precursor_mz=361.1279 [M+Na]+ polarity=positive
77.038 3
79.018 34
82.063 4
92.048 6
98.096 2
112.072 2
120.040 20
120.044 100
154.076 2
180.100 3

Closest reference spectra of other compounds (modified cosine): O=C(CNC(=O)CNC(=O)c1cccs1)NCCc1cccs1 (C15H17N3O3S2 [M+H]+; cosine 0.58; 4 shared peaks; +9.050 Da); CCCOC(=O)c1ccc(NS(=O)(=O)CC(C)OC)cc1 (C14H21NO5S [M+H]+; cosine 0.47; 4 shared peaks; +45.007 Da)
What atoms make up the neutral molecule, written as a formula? C18H18N4O3
Rings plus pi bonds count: 12
What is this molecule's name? N-(2-methyl-1-{[1,2,4]triazolo[4,3-a]pyridin-3-yl}propyl)-1,3-dioxaindane-5-carboxamide
Which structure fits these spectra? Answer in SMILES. CC(C)C(NC(=O)c1ccc2c(c1)OCO2)c1nnc2ccccn12
Which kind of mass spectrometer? Bruker timsTOF Pro 2
Which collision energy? 60 eV
CCS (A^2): 191.2
